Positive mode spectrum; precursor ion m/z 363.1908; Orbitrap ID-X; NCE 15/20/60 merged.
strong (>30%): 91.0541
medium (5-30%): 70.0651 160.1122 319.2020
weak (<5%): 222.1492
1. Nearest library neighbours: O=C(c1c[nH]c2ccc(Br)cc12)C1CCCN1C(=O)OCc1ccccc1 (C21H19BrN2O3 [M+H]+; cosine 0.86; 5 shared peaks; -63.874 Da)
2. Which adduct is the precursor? [M+H]+
3. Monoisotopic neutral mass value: 362.1842
4. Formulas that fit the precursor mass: C19H26N2O5 (-1.8 ppm), C15H22F4N6 (-1.9 ppm), C18H32FO2PS (-2.6 ppm), C10H28F2N8S2 (-3.1 ppm), C16H27FN2O6 (-4.9 ppm); 27 CHNOPSFCl formulas within 5 ppm
5. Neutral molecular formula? C19H26N2O5
6. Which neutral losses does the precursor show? CO2 (carbon dioxide) to 319.2020
7. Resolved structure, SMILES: CC(C)CC(NC(=O)C1CCCN1C(=O)OCc1ccccc1)C(=O)O
8. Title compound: Prolylleucine
